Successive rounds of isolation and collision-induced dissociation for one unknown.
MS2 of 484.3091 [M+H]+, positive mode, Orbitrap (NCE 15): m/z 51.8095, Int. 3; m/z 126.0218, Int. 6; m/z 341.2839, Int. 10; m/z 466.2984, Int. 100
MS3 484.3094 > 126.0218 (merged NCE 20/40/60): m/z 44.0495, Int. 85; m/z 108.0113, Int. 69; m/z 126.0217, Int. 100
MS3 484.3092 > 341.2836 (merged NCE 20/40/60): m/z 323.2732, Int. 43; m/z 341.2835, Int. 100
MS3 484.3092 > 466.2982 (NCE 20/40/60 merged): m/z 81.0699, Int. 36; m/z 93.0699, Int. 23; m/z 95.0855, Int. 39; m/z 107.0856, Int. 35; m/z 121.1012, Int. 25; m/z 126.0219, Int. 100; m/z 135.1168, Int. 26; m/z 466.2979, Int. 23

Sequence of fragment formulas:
C26H46NO5S+ -(C24H38O2)-> C2H8NO3S+
C26H46NO5S+ -(C2H9NO4S)-> C24H37O+
C26H46NO5S+ -(H2O)-> C26H44NO4S+
Which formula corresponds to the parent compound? C26H45NO5S
Natural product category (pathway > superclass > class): Terpenoids / Steroids
What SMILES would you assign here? O=C(CCC(C)C1CCC2C3CCC4CC(O)CCC4(C)C3CCC12C)NCCS(=O)(=O)O
Can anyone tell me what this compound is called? Taurolithocholic acid
